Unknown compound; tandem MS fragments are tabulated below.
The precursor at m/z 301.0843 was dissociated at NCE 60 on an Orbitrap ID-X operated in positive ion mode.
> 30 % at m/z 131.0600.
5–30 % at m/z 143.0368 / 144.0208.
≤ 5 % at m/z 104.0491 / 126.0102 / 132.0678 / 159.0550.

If [M+H]+ is correct, the neutral compound is 301.0843 - 1.0073 = 300.0770 Da.
Formula: C15H13ClN4O, -2.5 ppm, RDBE 11 (one of 31 candidates at 5 ppm).
Top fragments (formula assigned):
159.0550 C9H7N2O+, loss of C6H7ClN2
143.0368 C6H8ClN2+, loss of C9H6N2O
131.0600 C8H7N2+, loss of C7H7ClN2O
Suggested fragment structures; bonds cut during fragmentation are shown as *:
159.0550 *C(=O)Cc1c[nH]c2ncccc12
143.0368 *NCc1cc(Cl)ccn1
131.0600 *Cc1c[nH]c2ncccc12
Identified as O=C(Cc1c[nH]c2ncccc12)NCc1cc(Cl)ccn1 (molecular formula C15H13ClN4O).
